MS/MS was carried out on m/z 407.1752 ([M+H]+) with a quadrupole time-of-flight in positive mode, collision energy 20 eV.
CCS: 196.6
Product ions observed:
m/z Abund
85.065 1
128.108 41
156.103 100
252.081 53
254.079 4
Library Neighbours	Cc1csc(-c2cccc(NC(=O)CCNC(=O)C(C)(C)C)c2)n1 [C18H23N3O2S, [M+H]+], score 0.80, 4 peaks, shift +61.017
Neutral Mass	406.1675
Candidate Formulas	C12H26N10O2S2 (-0.6 ppm), C19H26N4O4S (+1.1 ppm), C20H27F4O2P (-1.4 ppm), C14H26F4N4O3S (+4.3 ppm); 138 CHNOPSFCl formulas within 10 ppm
Formula	C19H26N4O4S
Smiles	O=S(=O)(c1ccc(C#N)cc1)N1CCN(C(=O)C(C)NC(=O)C(C)(C)C)CC1
